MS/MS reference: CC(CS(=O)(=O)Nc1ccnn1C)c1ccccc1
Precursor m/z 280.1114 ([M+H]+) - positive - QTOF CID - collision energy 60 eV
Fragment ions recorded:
  Peak m/z  intensity
   65.0389          5
   83.0480          3
   91.0544        100
   96.0557          5
   98.0715          6
